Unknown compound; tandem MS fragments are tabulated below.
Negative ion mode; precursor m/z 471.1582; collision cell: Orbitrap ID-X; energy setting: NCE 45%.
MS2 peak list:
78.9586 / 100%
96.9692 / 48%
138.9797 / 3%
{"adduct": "[M-H]-", "fragments": "96.9692 H2O4P-, 78.9586 O3P-", "diagnostic_ions": "96.9692 = dihydrogen phosphate, 78.9586 = metaphosphate", "formula": "C22H30FO8P", "class": "Steroids and steroid derivatives / Pregnane steroids", "groups": "ketone; alcohol; phosphate; steroid-type tetracycle", "smiles": "O=C(COP(=O)(O)O)C1(O)C(C)CC2C3CCC4=CC(=O)C=CC4(C)C3(F)C(O)CC21C", "name": "dexamethasone phosphate"}
